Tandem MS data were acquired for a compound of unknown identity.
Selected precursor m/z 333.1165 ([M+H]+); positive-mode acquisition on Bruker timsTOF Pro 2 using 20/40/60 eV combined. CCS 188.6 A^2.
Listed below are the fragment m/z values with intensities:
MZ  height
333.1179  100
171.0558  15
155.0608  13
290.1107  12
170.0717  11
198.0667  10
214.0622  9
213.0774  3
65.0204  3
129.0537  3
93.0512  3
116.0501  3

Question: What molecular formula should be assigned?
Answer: C16H14F2N4O2
Question: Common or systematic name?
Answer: 2-{4-[5-(1,1-difluoro-2-methylpropan-2-yl)-1,2,4-oxadiazol-3-yl]phenoxy}pyrimidine
Question: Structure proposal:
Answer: CC(C)(c1nc(-c2ccc(Oc3ncccn3)cc2)no1)C(F)F
